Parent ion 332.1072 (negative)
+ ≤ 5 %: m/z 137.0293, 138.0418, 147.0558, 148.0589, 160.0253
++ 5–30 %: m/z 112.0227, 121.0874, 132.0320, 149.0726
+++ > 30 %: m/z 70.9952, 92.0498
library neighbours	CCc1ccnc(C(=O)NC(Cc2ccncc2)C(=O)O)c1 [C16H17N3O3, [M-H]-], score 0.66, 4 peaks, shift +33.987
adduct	[M-H]-
neutral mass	333.1147
candidate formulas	C16H19N3O3S (-0.7 ppm), C11H20ClN7OS (+1.9 ppm), C12H25ClFNO4S (-9.6 ppm); 67 CHNOPSFCl formulas within 10 ppm
formula	C16H19N3O3S
fragments	149.0726 C8H9N2O-; 112.0227 C5H6NS-; 92.0498 C6H6N-
name	6-{[1-(2,4-dimethyl-1,3-thiazol-5-yl)ethyl](methyl)carbamoyl}-2-methylpyridine-3-carboxylic acid
smiles	Cc1nc(C)c(C(C)N(C)C(=O)c2ccc(C(=O)O)c(C)n2)s1
instrument	Bruker timsTOF Pro 2
collision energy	60 eV
ccs	198.4
